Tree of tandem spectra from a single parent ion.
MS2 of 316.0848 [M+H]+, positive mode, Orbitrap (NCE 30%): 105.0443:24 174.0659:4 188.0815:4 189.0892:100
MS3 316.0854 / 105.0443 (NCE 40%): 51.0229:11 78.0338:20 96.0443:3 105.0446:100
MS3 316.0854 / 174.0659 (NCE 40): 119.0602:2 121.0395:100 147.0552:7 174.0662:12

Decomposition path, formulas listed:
C16H15ClN3O2+, minus C7H7ClO gives C9H8N3O+
Formula	C16H14ClN3O2
Smiles	c1cnccc1-c1noc(C(C)(C)Oc2ccc(Cl)cc2)n1
